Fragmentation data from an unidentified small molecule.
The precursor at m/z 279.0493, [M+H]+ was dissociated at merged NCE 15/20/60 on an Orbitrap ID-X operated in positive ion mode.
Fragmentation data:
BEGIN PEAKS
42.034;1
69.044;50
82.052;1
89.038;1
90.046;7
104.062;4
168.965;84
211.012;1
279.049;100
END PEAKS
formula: C13H15BrN2
smiles: Brc1ccc(CCCCn2ccnc2)cc1
name: Heme Oxygenase-1-IN-1
